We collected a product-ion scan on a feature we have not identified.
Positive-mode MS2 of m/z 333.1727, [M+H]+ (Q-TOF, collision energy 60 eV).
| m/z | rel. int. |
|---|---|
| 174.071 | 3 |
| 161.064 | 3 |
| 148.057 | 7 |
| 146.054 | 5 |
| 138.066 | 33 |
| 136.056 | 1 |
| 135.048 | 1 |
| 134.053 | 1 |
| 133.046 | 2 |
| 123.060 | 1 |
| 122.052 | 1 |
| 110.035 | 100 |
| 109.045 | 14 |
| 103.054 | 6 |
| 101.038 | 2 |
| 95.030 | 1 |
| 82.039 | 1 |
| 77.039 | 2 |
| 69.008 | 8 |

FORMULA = C17H21FN4O2
GROUPS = amide, benzene ring, morpholine, aryl fluoride
SMILES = CCn1nc(C)c(C(=O)N2CC(C)OC(c3ccc(F)cc3)C2)n1
